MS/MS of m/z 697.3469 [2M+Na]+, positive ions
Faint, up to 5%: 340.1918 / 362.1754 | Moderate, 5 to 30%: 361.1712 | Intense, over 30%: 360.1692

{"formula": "C20H23N3O2", "precursor_ion": "C40H46N6NaO4+", "fragments": "360.1692 C20H23N3NaO2+", "rdbe": "11", "instrument": "Bruker timsTOF Pro 2", "collision_energy": "stepped 20/40/60 eV", "ccs": "254.5"}
